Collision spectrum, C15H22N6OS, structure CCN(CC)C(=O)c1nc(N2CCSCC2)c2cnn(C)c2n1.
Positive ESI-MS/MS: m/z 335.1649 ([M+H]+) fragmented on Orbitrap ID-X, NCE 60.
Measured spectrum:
mz[252.091]=100
mz[87.026]=35
mz[206.049]=34
mz[174.077]=16
mz[102.037]=12
mz[179.038]=9
mz[147.066]=9
mz[135.044]=8
mz[74.006]=7
mz[234.080]=6
mz[58.995]=5
